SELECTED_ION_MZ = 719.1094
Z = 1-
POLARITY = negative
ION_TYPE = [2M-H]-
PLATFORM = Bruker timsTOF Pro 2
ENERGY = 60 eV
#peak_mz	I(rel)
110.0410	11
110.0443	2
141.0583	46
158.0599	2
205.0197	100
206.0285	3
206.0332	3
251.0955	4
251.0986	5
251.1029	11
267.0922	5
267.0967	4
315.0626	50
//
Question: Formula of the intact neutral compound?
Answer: C17H13FN2O4S
Question: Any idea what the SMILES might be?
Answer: Cc1cnc2c(S(=O)(=O)Nc3ccc(F)c(C(=O)O)c3)cccc2c1
